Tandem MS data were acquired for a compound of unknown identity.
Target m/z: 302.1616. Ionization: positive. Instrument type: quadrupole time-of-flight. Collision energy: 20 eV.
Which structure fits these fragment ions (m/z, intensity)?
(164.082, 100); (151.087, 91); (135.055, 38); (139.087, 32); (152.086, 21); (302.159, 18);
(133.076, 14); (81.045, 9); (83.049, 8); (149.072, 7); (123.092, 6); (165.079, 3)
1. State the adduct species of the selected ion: [M+H]+
2. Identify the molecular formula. C15H19N5O2
3. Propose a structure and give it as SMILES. Cc1ncc(C(=O)NCC2CCOC2c2cn[nH]c2)c(C)n1
